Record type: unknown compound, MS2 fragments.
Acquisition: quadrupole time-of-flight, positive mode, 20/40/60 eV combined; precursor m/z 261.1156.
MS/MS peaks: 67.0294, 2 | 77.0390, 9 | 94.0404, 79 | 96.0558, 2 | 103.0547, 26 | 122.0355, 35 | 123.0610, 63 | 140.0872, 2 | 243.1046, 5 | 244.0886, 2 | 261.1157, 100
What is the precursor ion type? [M+H]+. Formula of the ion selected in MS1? C13H14FN4O+. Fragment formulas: 123.0610 C8H8F+, 122.0355 C5H4N3O+, 94.0404 C4H4N3+. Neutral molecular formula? C13H13FN4O. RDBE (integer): 9. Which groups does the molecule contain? amide, aniline nitrogen, benzene ring, aryl fluoride. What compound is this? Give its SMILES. Nc1nccnc1C(=O)NCCc1ccccc1F.
